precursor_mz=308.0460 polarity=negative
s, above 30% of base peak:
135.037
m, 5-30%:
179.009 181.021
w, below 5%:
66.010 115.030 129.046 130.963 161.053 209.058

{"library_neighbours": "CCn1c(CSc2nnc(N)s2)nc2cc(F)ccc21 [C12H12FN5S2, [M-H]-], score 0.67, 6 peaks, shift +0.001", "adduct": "[M-H]-", "candidate_formulas": "C8H12FN5O5S (-3.4 ppm), C7H18F2N3O2PS2 (-4.3 ppm), C12H12FN5S2 (+4.7 ppm); 68 CHNOPSFCl formulas within 10 ppm", "formula": "C12H12FN5S2", "fragments": "179.009 C8H4FN2S-; 135.037 C7H4FN2-; 130.963 C2HN3S2-", "name": "5-{[(1-ethyl-4-fluoro-1H-1,3-benzodiazol-2-yl)methyl]sulfanyl}-1,3,4-thiadiazol-2-amine", "smiles": "CCn1c(CSc2nnc(N)s2)nc2c(F)cccc21", "instrument": "Bruker timsTOF Pro 2", "collision_energy": "60 eV", "ccs": "165.2"}
